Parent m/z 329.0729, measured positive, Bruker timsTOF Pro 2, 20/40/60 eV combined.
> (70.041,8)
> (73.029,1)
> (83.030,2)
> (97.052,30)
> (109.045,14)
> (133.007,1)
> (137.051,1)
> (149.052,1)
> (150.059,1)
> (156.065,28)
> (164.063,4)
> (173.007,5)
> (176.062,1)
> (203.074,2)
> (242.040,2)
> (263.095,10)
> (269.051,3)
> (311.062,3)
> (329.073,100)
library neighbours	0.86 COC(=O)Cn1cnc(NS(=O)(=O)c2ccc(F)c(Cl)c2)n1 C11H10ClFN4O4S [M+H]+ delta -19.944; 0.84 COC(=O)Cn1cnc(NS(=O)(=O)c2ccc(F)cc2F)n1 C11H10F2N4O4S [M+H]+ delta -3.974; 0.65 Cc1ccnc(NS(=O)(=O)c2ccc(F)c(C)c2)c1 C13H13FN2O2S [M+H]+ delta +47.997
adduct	[M+H]+
formula	C12H13FN4O4S
groups	ester; methoxy; sulfonamide; benzene ring; aryl fluoride
smiles	COC(=O)Cn1cnc(NS(=O)(=O)c2cc(C)cc(F)c2)n1
